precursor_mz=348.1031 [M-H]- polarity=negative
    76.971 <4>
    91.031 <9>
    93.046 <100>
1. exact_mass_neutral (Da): 349.1096
2. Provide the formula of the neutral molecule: C16H19N3O4S
3. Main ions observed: 93.046 C5H5N2-, 91.031 C5H3N2-, 76.971 CHO2S-
4. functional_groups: amide, sulfonamide, benzene ring, pyridine
5. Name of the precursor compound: 3-ethoxy-N-{2-[(pyridin-2-yl)sulfamoyl]ethyl}benzamide
6. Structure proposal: CCOc1cccc(C(=O)NCCS(=O)(=O)Nc2ccccn2)c1
7. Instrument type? Bruker timsTOF Pro 2
8. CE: 60 eV
9. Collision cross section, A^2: 179.4
